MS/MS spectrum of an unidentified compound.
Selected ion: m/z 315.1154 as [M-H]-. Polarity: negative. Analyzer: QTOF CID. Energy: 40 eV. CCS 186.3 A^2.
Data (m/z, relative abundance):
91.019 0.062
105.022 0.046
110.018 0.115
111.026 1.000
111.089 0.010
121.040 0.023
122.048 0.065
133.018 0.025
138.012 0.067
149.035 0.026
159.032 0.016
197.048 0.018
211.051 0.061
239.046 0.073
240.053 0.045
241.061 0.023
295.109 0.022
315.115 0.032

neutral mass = 316.1223
fragments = 239.046 C13H7N2O3-, 211.051 C12H7N2O2-, 138.012 C7H3FO2-, 122.048 C6H6N2O-, 111.026 C6H4FO-, 110.018 C6H3FO-, 105.022 C6H3NO-, 91.019 C6H3O-
formula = C17H17FN2O3
rdbe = 10
groups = amide, phenol, benzene ring, pyridine, aryl fluoride
smiles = C1CC1COc1cc(CNC(=O)c2ccc(O)cc2F)ccn1
name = N-{[2-(cyclopropylmethoxy)pyridin-4-yl]methyl}-2-fluoro-4-hydroxybenzamide
